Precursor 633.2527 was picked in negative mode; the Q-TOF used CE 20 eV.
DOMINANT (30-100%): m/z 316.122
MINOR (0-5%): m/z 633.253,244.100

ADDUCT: [2M-H]-
FORMULA: C14H23NO5S
SMILES: CC(C)N(CCC(=O)O)C(=O)C1CC12CCS(=O)(=O)CC2
